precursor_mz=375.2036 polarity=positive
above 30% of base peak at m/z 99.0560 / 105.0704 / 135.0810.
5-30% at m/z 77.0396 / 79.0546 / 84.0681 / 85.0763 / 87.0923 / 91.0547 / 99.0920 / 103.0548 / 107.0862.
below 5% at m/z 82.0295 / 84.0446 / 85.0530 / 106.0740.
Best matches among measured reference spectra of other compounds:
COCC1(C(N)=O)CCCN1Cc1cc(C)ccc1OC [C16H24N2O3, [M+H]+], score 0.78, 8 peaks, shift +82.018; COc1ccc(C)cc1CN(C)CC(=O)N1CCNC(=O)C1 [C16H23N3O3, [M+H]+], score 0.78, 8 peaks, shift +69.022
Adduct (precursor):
[M+H]+
Anyone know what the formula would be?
C19H26N4O4
Any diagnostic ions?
77.0396 = phenyl
Give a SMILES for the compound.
Cc1cc(C)cc(OCC(=O)N2CCN(C(=O)C3(NC(N)=O)CC3)CC2)c1
Instrument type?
Bruker timsTOF Pro 2
Which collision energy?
60 eV
CCS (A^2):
179.5
